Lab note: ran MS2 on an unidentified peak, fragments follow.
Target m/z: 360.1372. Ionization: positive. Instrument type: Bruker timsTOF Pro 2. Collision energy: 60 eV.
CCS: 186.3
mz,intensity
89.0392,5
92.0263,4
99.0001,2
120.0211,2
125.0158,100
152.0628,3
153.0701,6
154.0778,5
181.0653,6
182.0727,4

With [M+H]+ as the ion type, we get M = 360.1372 - 1.0073 = 359.1299.
83 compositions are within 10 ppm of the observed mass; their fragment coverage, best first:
C18H21N3O3S -1.2 ppm, 100%
C16H15F2N7O -1.9 ppm, 100%
C20H22ClNO3 +3.1 ppm, 100%
C19H22NO4P +3.6 ppm, 100%
C18H19ClFN5 -3.8 ppm, 100%
In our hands C20H22ClNO3 and C18H21N3O3S covered the product ions equally; we went with C20H22ClNO3 (+3.1 ppm, RDBE 10).
Going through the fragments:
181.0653 C13H9O+, loss of C7H14ClNO2
154.0778 C12H10+, loss of C8H13ClNO3
153.0701 C12H9+, loss of C8H14ClNO3
125.0158 C7H6Cl+, loss of C13H17NO3; chlorobenzyl
89.0392 C7H5+, loss of C13H18ClNO3
Candidate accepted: CN(CC1CCOC1)C(=O)c1cccc(OCc2ccc(Cl)cc2)c1, C20H22ClNO3.
The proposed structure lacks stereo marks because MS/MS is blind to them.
